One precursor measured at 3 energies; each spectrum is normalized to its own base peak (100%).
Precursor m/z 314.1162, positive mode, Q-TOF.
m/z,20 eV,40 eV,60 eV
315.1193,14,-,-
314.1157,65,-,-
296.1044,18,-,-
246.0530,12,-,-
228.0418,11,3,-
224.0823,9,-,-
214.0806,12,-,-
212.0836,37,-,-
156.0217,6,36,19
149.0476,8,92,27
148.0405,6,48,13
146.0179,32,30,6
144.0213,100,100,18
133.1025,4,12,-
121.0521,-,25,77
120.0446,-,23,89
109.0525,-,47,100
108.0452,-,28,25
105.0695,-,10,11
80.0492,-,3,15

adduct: [M+H]+
formula: C15H20ClNO4
name: N-[3-chloro-4-(cyclopentyloxy)phenyl]-2-(2-hydroxyethoxy)acetamide
smiles: O=C(COCCO)Nc1ccc(OC2CCCC2)c(Cl)c1
